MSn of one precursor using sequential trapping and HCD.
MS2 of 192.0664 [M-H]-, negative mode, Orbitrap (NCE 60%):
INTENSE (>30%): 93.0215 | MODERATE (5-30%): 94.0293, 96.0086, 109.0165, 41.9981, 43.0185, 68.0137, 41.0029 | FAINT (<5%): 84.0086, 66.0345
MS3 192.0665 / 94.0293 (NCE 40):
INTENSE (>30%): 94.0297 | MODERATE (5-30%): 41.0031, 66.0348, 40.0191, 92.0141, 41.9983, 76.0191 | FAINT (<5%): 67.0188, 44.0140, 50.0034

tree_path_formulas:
C10H10NO3-, minus C5H6O2 gives C5H4NO-
FORMULA	C10H11NO3
SMILES	O=C(O)c1ccnc(OC2CCC2)c1
